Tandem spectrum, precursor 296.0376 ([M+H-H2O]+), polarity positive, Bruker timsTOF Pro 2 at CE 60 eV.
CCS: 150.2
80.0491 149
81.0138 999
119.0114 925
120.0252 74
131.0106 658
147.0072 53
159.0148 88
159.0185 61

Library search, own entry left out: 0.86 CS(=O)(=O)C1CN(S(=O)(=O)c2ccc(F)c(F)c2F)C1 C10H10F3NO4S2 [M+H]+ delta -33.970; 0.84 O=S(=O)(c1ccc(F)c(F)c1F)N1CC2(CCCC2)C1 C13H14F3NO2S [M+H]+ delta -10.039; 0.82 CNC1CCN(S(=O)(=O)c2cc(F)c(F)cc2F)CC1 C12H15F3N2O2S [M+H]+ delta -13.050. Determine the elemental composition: C11H11F4NO3S. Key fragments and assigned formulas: 131.0106 C6H2F3+; 81.0138 C5H2F+; 80.0491 C5H6N+. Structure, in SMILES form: OCC1CC(F)CN1S(=O)(=O)c1cc(F)c(F)cc1F.
